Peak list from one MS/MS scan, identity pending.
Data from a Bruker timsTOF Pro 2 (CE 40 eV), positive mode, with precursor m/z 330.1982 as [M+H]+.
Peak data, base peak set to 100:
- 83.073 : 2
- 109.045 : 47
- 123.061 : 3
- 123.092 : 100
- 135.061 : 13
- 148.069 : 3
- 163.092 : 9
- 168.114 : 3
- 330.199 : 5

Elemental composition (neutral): C19H24FN3O. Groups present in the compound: amide, benzene ring, pyrazole, aryl fluoride. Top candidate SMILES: Cc1n[nH]c(C)c1C(C)C(=O)NCC1(Cc2ccc(F)cc2)CC1.
